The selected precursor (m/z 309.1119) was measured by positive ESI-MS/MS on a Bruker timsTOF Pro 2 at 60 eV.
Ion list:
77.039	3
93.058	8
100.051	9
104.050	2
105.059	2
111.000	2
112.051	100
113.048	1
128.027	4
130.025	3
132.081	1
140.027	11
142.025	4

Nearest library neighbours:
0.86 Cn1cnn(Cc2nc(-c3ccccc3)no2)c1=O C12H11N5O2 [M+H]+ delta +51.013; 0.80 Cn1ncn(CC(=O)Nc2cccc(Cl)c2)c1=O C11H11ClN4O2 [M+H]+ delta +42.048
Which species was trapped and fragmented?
[M+H]+
Candidate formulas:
C14H17ClN4O2 (+2.0 ppm), C17H15F3O2 (+7.2 ppm), C9H19F3N2O4S (+9.3 ppm); 54 CHNOPSFCl formulas within 10 ppm
Deduce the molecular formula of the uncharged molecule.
C14H17ClN4O2
Top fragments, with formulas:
140.027 C7H7ClN+, 128.027 C6H7ClN+, 112.051 C4H6N3O+, 100.051 C3H6N3O+
Which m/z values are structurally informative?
77.039 = phenyl
Structural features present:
amide, benzene ring, aryl chloride
SMILES:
CC(C)N(C(=O)Cn1ncn(C)c1=O)c1ccc(Cl)cc1
